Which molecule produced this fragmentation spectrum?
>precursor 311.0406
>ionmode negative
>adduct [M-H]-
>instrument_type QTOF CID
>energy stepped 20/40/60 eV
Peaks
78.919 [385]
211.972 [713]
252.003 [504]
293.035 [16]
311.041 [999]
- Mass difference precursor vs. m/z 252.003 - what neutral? C2H5NO
- Based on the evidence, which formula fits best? C13H17BrN2O2
- Molecular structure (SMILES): Cc1cc(Br)cc(C(=O)NC(C)(C)CC(N)=O)c1
